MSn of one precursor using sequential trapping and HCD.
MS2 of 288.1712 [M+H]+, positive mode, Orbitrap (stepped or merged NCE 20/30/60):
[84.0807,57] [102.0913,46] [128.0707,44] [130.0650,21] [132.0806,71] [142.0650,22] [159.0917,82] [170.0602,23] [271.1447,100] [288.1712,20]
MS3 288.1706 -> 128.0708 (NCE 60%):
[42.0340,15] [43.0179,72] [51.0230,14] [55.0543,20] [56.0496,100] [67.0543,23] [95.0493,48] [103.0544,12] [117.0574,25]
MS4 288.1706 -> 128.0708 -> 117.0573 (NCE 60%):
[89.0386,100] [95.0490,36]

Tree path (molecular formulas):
C16H22N3O2+ -(C10H12N2)-> C6H10NO2+
What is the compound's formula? C16H21N3O2. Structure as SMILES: NC(Cc1c[nH]c2ccccc12)C(=O)N1CCCC(O)C1.
